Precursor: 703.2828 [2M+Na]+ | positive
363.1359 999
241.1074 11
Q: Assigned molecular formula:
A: C16H24N2O4S
Q: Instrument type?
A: Bruker timsTOF Pro 2
Q: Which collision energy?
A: 60 eV
Q: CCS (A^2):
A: 260.0
